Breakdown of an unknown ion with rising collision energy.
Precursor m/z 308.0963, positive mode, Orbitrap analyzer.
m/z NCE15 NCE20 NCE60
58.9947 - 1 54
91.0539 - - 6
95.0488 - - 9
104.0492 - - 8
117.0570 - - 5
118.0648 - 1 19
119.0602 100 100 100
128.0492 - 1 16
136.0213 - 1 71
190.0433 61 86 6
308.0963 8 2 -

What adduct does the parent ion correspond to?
[M+H]+
Give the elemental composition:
C16H13N5S
Canonical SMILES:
c1ccc(Nc2nnc(Cn3cnc4ccccc43)s2)cc1
